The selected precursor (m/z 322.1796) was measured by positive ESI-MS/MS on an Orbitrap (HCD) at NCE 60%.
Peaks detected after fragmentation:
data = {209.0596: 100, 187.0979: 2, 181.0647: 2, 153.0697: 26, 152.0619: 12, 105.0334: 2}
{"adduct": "[M+H]+", "formula": "C21H23NO2", "name": "3-hydroxy-2-(4-methylcyclohexyl)-3-phenyl-1-isoindolinone", "smiles": "CC1CCC(N2C(=O)c3ccccc3C2(O)c2ccccc2)CC1"}
